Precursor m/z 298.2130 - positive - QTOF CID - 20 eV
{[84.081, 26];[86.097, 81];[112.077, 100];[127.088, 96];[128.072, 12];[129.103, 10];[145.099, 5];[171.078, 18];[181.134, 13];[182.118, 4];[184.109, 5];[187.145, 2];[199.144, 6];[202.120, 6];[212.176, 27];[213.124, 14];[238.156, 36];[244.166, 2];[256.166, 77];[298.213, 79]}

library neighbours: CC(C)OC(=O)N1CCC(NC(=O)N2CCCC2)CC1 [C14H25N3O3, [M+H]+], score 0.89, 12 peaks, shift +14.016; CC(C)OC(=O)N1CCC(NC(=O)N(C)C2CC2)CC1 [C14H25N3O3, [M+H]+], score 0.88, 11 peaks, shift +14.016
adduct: [M+H]+
neutral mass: 297.2052
candidate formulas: C15H27N3O3 (+1.6 ppm), C8H24FN9O2 (+6.8 ppm), C15H27F4N (-7.5 ppm); 11 CHNOPSFCl formulas within 10 ppm
formula: C15H27N3O3
fragments: 256.166 C12H22N3O3+, 238.156 C12H20N3O2+, 127.088 C6H11N2O+, 112.077 C6H10NO+, 86.097 C5H12N+
neutral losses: C3H6 (propene) to 256.166
smiles: C1CN(C(=O)OC(C)C)CCC1NC(=O)N(C)CC1CC1
